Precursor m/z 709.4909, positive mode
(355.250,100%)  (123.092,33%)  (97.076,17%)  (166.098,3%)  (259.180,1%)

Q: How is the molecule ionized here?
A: [2M+H]+
Q: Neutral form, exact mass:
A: 354.2420
Q: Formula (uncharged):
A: C21H30N4O
Q: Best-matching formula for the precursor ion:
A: C42H61N8O2+
Q: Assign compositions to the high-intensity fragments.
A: 355.250 C21H31N4O+; 166.098 C8H12N3O+; 123.092 C7H11N2+; 97.076 C5H9N2+
Q: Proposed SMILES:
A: Cc1nn(C)cc1C(C)NC(=O)NCC1CC(C(C)C)c2ccccc21
Q: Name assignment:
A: 1-[1-(1,3-dimethyl-1H-pyrazol-4-yl)ethyl]-3-{[(1R,3S)-3-(propan-2-yl)-2,3-dihydro-1H-inden-1-yl]methyl}urea
Q: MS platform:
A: Bruker timsTOF Pro 2
Q: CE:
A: 20/40/60 eV combined
Q: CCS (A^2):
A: 272.3
